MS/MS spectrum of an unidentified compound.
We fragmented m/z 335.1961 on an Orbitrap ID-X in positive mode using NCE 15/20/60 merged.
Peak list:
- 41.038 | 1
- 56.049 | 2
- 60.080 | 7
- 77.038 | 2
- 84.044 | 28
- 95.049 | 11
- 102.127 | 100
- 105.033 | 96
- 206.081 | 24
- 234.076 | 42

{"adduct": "[M+H]+", "formula": "C18H26N2O4", "groups": "carboxylic acid, amide, benzene ring", "smiles": "OC(=O)CCC(NC(=O)c1ccccc1)C(=O)N(CCC)CCC", "name": "proglumide"}
